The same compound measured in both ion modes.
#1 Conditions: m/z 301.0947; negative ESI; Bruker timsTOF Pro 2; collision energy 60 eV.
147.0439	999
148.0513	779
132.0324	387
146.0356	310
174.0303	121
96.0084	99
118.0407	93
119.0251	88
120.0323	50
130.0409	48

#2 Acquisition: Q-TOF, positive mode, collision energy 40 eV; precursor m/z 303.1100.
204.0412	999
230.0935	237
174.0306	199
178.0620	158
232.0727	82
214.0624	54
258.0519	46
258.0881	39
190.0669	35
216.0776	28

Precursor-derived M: 302.1020 from 301.0947 as [M-H]-, 302.1027 from 303.1100 as [M+H]+.
formula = C14H14N4O4
fragments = from the [M-H]- precursor, 174.0303 C8H4N3O2-; 148.0513 C7H6N3O-; 146.0356 C7H4N3O-; 118.0407 C6H4N3-; 96.0084 C4H2NO2-
smiles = NC(=O)C1CCC1C(=O)Nc1nc2cc3c(cc2[nH]1)OCO3
